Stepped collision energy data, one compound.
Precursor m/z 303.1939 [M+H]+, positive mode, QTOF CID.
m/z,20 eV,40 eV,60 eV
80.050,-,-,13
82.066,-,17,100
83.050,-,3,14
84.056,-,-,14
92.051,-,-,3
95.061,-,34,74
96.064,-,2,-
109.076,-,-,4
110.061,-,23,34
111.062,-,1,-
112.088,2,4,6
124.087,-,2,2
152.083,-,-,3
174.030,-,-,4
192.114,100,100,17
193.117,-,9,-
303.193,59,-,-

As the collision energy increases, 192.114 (C10H14N3O+) gives way to 82.066 (C5H8N+) as the dominant ion.
Question: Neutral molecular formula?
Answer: C15H22N6O
Question: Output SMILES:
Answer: CCn1c(C)nnc1CN1CCC(c2nc(C3CC3)no2)C1
